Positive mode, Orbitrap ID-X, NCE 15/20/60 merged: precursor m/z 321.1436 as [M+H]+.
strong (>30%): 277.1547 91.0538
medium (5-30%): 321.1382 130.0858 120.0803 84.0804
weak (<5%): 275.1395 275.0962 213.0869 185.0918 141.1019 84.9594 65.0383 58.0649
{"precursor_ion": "C16H21N2O5+", "diagnostic_ions": "91.0538 = benzyl/tropylium", "formula": "C16H20N2O5", "groups": "carboxylic acid; amide; carbamate; benzene ring; pyrrolidine", "smiles": "CC1(C(=O)O)CCCN1C(=O)CNC(=O)OCc1ccccc1"}
